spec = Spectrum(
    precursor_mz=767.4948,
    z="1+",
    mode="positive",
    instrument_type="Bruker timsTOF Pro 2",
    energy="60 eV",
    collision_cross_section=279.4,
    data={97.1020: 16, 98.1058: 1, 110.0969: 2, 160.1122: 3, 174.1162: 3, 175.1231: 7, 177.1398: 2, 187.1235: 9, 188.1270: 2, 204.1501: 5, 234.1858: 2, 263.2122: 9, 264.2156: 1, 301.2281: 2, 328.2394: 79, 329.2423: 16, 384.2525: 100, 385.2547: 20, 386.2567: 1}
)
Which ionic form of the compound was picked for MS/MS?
[2M+H]+
What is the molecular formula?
C20H29N7O
RDBE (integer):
10
Translate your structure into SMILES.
CC1(C(=O)NCC23CCCC2CN(c2ccc4nnnn4n2)C3)CCCCC1
